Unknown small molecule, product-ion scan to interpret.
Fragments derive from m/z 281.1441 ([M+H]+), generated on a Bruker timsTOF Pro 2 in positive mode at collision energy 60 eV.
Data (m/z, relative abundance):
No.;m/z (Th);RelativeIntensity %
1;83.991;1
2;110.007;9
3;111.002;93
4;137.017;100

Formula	C13H20N4OS
Smiles	CN(CC(=O)NC(C)(C)C)Cc1cn2ccsc2n1
